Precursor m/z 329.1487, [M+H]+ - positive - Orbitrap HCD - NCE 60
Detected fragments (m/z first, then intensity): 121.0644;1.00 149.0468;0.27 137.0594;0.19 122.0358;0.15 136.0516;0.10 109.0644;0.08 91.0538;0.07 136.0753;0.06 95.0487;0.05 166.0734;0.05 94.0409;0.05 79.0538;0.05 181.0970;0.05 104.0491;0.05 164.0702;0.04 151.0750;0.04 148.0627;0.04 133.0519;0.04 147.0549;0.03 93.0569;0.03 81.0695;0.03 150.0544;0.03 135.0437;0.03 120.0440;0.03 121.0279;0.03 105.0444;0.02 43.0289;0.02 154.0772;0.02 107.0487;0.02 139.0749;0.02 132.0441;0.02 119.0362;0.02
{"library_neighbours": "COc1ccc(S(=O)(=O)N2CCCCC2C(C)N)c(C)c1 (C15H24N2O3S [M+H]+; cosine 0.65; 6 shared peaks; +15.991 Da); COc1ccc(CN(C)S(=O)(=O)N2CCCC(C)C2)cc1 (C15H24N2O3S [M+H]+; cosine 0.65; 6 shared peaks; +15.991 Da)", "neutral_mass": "328.1423", "formula": "C18H20N2O4", "fragments": "149.0468 C8H7NO2+, 137.0594 C8H9O2+, 136.0516 C8H8O2+, 122.0358 C7H6O2+, 121.0644 C8H9O+", "diagnostic_ions": "121.0644 = methoxybenzyl, 91.0538 = benzyl/tropylium", "groups": "amide, methoxy, benzene ring", "smiles": "O(C)c1ccc(CC(=O)NN=Cc2cccc(OC)c2OC)cc1"}
